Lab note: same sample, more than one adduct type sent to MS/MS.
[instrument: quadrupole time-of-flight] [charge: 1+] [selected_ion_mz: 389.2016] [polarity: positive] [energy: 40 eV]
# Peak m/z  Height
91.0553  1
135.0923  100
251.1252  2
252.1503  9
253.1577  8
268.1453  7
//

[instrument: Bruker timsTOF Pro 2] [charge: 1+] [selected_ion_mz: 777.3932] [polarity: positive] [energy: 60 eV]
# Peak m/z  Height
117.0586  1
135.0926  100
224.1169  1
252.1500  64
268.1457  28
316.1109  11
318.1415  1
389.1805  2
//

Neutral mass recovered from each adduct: 388.1943 from 389.2016 as [M+H]+; 388.1930 from 777.3932 as [2M+H]+.
1. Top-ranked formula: C20H28N4O2S
2. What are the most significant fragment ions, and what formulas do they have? from the [2M+H]+ precursor, 252.1500 C16H18N3+, 135.0926 C8H11N2+
3. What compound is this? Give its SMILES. CCN(CC)S(=O)(=O)c1ccc2c(c1)CCN2Cc1cc2n(n1)CCCC2
